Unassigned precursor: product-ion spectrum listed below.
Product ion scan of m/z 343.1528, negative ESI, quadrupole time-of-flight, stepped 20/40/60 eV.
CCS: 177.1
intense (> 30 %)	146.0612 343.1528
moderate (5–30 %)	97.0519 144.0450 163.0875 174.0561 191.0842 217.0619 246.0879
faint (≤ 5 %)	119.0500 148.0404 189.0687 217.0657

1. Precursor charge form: [M-H]-
2. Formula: C16H20N6O3
3. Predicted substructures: lactam, urea, benzene ring
4. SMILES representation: CCn1cnnc1CNC(=O)NC(C)c1ccc2c(c1)NC(=O)CO2
